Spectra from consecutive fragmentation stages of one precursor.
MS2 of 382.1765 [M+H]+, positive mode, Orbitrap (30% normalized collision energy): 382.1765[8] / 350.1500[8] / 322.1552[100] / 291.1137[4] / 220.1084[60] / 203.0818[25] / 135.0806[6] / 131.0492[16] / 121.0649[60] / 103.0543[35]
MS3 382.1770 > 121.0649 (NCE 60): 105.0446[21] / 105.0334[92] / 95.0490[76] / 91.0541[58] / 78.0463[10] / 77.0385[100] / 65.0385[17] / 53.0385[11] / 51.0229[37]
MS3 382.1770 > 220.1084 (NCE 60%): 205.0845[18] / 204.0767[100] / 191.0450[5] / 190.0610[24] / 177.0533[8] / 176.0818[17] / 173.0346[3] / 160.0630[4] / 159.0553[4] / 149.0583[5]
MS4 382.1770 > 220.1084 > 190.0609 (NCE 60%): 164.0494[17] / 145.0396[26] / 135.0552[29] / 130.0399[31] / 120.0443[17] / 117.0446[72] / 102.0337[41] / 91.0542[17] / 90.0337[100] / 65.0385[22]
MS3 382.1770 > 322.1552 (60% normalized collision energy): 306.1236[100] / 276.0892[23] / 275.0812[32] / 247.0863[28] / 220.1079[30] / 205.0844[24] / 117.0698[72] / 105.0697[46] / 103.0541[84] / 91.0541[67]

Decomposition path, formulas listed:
C21H24N3O4+ -(C13H15N3O3)-> C8H9O+
C21H24N3O4+ -(C10H10O2)-> C11H14N3O2+ -(C2H6)-> C9H8N3O2+
C21H24N3O4+ -(C2H4O2)-> C19H20N3O2+
Anyone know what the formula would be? C21H23N3O4
Any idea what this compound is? EiM08-20111
SMILES: COC(=O)C(Cc1ccccc1)NC(=O)c1cc(C(C)C)nc2onc(C)c12
